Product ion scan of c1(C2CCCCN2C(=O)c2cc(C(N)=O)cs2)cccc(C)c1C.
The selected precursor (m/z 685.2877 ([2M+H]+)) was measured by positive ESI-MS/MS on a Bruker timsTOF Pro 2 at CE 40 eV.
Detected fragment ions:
237.0701 25
173.1331 100 C13H17+
171.0235 8
153.9965 12 C6H4NO2S+
CCS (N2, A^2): 247.8
